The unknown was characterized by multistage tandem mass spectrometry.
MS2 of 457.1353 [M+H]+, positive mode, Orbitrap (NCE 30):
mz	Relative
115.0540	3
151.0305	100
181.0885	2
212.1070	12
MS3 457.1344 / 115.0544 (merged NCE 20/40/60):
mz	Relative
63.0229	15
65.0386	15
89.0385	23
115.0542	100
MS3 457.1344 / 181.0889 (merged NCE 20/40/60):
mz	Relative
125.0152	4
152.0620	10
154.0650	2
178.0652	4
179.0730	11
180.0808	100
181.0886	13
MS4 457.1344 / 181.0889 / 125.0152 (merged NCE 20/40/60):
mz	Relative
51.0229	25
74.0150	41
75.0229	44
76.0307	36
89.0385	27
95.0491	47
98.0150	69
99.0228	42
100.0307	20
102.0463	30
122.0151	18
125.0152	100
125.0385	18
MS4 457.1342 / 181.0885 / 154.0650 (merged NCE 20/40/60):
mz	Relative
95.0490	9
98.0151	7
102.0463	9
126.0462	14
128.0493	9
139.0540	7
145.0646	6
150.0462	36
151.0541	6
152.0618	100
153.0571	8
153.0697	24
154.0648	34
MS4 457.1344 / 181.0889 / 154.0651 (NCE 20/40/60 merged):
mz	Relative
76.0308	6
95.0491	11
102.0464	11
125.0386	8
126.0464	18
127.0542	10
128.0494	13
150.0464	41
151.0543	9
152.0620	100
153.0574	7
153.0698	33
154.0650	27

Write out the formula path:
C24H26ClN2O3S+, minus C15H19ClN2O3S gives C9H7+
1. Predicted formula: C24H25ClN2O3S
2. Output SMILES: COc1ccc(S(=O)(=O)Nc2ccccc2CN(C)CC=Cc2ccc(Cl)cc2)cc1
3. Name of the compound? kn-92
